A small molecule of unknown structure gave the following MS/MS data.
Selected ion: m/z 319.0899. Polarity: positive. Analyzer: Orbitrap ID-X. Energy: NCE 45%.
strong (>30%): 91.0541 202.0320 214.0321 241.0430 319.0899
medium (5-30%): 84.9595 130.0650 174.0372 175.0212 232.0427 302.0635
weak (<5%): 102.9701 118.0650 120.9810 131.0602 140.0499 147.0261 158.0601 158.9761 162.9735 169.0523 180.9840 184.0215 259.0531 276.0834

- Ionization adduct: [M+H]+
- Which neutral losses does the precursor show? H3N (ammonia) to 302.0635, C6H6 (benzene) to 241.0430
- Molecular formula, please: C19H14N2OS
- Substructures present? benzene ring; thiophene; pyrimidine
- SMILES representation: O=c1[nH]c(Cc2ccccc2)nc2scc(-c3ccccc3)c12
